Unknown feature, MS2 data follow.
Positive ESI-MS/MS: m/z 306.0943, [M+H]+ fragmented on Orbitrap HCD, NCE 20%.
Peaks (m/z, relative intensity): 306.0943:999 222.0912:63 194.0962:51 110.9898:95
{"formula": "C19H15NOS", "smiles": "O=C(c1cccs1)N1c2ccccc2CCc2ccccc21"}
